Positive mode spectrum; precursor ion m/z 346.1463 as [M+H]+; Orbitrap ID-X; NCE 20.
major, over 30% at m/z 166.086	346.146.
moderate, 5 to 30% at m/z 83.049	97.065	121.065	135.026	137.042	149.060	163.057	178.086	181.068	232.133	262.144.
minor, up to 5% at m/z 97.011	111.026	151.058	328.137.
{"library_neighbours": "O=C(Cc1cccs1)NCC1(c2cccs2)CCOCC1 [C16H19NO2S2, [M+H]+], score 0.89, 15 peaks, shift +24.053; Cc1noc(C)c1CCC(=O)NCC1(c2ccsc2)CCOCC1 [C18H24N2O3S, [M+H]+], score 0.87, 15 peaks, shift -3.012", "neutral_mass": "345.1399", "formula": "C19H23NO3S", "fragments": "181.068 C10H13OS+; 166.086 C9H12NO2+; 163.057 C10H11S+", "smiles": "Cc1ccccc1OCC(=O)NCC1(c2ccsc2)CCOCC1"}
